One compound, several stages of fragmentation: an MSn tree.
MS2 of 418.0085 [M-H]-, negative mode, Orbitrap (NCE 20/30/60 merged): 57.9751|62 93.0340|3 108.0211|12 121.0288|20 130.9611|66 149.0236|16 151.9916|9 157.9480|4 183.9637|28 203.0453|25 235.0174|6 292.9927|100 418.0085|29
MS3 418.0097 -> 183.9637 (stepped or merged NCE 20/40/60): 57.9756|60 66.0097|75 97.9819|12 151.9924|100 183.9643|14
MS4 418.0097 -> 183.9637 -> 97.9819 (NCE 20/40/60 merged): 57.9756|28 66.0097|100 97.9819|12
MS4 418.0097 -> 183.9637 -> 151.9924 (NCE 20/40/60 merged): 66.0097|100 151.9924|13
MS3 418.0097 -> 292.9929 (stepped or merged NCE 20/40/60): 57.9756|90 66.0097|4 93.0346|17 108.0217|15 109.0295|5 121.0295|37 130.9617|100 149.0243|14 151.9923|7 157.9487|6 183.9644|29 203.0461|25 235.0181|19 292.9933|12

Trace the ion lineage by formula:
C18H13ClN3O3S2- -(C13H11ClO2)-> C5H2N3OS2- -(C3H2OS)-> C2N3S-
C18H13ClN3O3S2- -(C13H11ClO2)-> C5H2N3OS2- -(S)-> C5H2N3OS-
Formula: C18H14ClN3O3S2
Smiles: O=C(Nc1nnc(SCc2ccccc2Cl)s1)C1COc2ccccc2O1
